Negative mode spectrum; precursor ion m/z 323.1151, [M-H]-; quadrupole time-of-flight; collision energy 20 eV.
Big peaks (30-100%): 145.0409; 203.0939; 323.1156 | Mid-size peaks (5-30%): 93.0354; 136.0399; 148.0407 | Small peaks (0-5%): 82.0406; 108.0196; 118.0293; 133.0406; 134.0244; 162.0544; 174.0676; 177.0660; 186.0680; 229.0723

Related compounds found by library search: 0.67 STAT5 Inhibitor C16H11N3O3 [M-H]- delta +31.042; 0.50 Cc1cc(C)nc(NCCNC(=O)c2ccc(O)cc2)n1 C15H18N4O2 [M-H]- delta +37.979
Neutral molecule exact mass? 324.1222
Possible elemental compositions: C17H16N4O3 (+0.4 ppm), C13H20F3N2O2P (+2.9 ppm), C14H17FN4O4 (-3.1 ppm), C12H16F4N4O2 (+4.4 ppm), C16H21ClN2O3 (-5.2 ppm); 51 CHNOPSFCl formulas within 10 ppm
Which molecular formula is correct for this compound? C17H16N4O3
What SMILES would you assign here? O=C(NCCNc1noc(-c2ccccc2)n1)c1ccc(O)cc1
Title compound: 4-hydroxy-N-{2-[(5-phenyl-1,2,4-oxadiazol-3-yl)amino]ethyl}benzamide
